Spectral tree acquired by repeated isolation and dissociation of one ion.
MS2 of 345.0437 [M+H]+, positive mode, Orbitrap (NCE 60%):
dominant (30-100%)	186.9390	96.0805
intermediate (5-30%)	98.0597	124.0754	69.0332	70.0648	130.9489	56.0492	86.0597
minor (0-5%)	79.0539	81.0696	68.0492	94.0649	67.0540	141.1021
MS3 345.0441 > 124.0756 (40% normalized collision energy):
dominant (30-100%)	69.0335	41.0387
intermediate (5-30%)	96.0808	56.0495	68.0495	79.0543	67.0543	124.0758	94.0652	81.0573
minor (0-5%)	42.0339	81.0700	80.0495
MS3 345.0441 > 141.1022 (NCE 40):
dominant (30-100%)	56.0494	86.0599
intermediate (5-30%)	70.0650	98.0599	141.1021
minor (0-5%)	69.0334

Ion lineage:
C13H18BrN2O4+ -(C6H8BrNO3)-> C7H10NO+
C13H18BrN2O4+ -(C6H5BrO3)-> C7H13N2O+
Formula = C13H17BrN2O4
Smiles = c1(C)cc(C(=O)NCC(O)CN2CCCC2=O)oc1Br
